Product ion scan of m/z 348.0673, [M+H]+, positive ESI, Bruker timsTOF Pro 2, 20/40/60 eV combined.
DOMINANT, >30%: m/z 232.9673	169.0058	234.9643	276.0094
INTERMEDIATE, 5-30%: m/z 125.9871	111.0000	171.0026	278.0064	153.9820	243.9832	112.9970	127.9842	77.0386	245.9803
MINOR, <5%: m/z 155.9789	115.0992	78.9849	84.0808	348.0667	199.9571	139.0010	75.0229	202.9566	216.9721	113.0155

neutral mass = 347.0594
precursor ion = C14H19ClNO5S+
fragments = 276.0094 C10H11ClNO4S+, 243.9832 C9H7ClNO3S+, 232.9673 C8H6ClO4S+, 169.0058 C8H6ClO2+, 111.0000 C6H4Cl+
diagnostic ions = 77.0386 = phenyl
formula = C14H18ClNO5S
rdbe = 6
groups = ester; methoxy; sulfonamide; benzene ring; morpholine; aryl chloride
smiles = COC(=O)c1cc(Cl)ccc1S(=O)(=O)N1CCOCC1(C)C
name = methyl 5-chloro-2-[(3,3-dimethylmorpholin-4-yl)sulfonyl]benzoate
